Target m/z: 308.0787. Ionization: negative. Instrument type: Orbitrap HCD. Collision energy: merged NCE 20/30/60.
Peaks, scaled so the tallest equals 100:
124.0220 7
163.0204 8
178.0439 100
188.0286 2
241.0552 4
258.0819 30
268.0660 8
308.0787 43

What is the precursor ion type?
[M-H]-
Anyone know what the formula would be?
C13H13F2N5S
SMILES:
Cc1sc2ncnc(NCc3nccn3C(F)F)c2c1C
